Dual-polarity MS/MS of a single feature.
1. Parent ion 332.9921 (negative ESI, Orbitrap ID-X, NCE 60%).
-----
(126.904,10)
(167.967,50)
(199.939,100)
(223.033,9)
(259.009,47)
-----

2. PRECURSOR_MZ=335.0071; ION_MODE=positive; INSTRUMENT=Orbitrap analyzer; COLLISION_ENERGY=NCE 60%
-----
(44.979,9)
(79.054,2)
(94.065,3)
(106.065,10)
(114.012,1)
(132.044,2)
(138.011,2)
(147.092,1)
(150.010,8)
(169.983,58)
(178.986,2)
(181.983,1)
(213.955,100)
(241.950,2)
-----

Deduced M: 333.9994 from 332.9921 as [M-H]-; 333.9998 from 335.0071 as [M+H]+.
1. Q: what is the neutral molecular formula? C15H11ClN2OS2
2. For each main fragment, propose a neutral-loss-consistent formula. from the [M+H]+ precursor, 213.955 C8H5ClNS2+, 169.983 C7H5ClNS+, 106.065 C7H8N+, 44.979 CHS+
3. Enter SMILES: c1(NC(=O)CSc2nc3cc(Cl)ccc3s2)ccccc1
